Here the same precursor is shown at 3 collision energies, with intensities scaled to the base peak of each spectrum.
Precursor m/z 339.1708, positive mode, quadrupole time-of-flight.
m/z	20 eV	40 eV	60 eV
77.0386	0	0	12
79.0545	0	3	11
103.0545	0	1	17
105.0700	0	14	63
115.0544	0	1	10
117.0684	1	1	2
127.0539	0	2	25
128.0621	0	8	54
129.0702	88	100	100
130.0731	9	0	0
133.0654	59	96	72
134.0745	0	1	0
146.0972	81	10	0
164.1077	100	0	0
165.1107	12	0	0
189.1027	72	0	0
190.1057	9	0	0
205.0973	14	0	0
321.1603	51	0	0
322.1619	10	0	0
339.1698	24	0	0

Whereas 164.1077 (C10H14NO+) is the most intense fragment under gentle conditions, 129.0702 (C10H9+) prevails under harsh ones.
{"adduct": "[M+H]+", "formula": "C20H22N2O3", "smiles": "O=C(NCC1(O)Cc2ccccc2C1)NC1CCc2c(O)cccc21"}
